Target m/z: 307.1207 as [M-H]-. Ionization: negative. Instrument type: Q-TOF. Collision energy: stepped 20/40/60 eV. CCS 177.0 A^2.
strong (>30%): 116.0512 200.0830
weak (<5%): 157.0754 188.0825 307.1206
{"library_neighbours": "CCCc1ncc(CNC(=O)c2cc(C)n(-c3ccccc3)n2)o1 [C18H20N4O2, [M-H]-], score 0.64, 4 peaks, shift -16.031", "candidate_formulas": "C17H16N4O2 (+2.1 ppm), C13H24O6S (-4.5 ppm), C9H20F4N4OS (-4.6 ppm), C12H22FN2O4P (-7.0 ppm), C14H26ClO3P (-9.2 ppm); 36 CHNOPSFCl formulas within 10 ppm", "formula": "C17H16N4O2", "fragments": "200.0830 C11H10N3O-", "groups": "amide, benzene ring, pyridine, pyrazole", "smiles": "Cc1cc(C(=O)NCc2ccc(O)nc2)nn1-c1ccccc1"}
